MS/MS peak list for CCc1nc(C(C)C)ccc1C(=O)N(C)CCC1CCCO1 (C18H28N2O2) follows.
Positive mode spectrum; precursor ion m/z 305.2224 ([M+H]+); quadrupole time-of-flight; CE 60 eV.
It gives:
```text
77.040 → 10
91.057 → 5
104.050 → 8
105.059 → 13
105.070 → 11
132.082 → 100
133.089 → 49
134.062 → 5
148.113 → 27
160.077 → 58
161.085 → 21
176.108 → 26
```
